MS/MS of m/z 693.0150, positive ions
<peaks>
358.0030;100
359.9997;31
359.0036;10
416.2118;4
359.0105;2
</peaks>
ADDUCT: [2M+Na]+
FORMULA: C14H10ClN3O3S
INSTRUMENT: Bruker timsTOF Pro 2
COLLISION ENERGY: 40 eV
CCS: 235.2
